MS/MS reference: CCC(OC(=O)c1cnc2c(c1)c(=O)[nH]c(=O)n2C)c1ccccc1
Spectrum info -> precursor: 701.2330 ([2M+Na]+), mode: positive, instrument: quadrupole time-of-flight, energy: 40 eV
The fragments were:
244.0331:100[C9H7N3NaO4+] 119.0857:12[C9H11+] 362.1103:10[C18H17N3NaO4+] 222.0540:8 91.0536:4[C7H7+]
